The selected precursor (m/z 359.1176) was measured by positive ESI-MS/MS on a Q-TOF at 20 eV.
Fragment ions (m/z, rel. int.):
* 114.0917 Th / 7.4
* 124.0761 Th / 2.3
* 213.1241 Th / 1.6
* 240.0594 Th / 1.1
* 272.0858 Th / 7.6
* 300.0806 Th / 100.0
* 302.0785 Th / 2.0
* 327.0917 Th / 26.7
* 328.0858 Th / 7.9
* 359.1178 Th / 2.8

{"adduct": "[M+H]+", "neutral_losses": "CH4O (methanol) to 327.0917; C3H5NO2 (a serine residue) to 272.0858", "formula": "C16H20ClFN2O4", "groups": "amide; methoxy; benzene ring; pyrrolidine; aryl fluoride; aryl chloride", "smiles": "CNC(=O)C1(COC)CCCN1C(=O)COc1ccc(Cl)c(F)c1"}
